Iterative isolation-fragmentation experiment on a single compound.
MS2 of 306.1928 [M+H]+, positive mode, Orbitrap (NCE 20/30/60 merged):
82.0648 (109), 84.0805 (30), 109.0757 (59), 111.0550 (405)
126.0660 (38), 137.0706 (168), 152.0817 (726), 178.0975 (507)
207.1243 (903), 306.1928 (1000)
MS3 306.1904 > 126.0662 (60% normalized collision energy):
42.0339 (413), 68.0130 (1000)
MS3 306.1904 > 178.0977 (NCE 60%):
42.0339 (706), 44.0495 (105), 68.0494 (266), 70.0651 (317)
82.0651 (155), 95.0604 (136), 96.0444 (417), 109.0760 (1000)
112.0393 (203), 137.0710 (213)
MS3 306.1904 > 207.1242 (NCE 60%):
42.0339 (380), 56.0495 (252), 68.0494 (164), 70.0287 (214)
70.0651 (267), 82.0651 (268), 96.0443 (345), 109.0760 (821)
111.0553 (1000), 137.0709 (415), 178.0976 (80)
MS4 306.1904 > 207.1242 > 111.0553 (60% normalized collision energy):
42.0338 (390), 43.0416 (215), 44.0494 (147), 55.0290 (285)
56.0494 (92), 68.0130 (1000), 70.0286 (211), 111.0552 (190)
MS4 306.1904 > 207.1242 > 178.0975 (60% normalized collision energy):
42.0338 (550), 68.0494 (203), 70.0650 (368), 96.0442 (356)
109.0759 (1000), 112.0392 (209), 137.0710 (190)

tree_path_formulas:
C15H24N5O2+ -(C10H16N2O)-> C5H8N3O+
C15H24N5O2+ -(C6H12N2O)-> C9H12N3O+
C15H24N5O2+ -(C5H9NO)-> C10H15N4O+ -(C5H8N2)-> C5H7N2O+
C15H24N5O2+ -(C5H9NO)-> C10H15N4O+ -(CH3N)-> C9H12N3O+
Formula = C15H23N5O2
Smiles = COc1cc(N2CCN(CC(=O)N3CCCC3)CC2)ncn1
Name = 2-[4-(6-methoxypyrimidin-4-yl)piperazin-1-yl]-1-(pyrrolidin-1-yl)ethan-1-one
